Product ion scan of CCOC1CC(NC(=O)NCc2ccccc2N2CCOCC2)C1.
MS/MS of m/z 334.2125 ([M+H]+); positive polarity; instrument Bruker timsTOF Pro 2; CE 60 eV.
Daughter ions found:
ABUNDANT [above 30% of base peak]	118.066, 148.113, 120.082, 146.097, 91.055, 176.108, 131.074, 117.059
LESS ABUNDANT [5-30%]	132.081, 130.066, 133.089, 105.071
LOW ABUNDANCE [below 5%]	144.081, 164.108, 93.070, 77.039, 143.074, 106.066, 158.097, 129.071
CCS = 184.1
